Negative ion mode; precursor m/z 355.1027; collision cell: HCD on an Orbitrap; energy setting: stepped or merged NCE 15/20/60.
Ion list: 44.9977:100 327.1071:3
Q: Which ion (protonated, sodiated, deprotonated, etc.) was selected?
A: [M+HCOO]-
Q: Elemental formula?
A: C14H13F3N4O
Q: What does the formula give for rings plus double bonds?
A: 9
Q: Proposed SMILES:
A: O=C(c1ccc(C(F)(F)F)nc1)N1CC(Cn2ccnc2)C1
Q: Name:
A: 5-{3-[(1H-imidazol-1-yl)methyl]azetidine-1-carbonyl}-2-(trifluoromethyl)pyridine
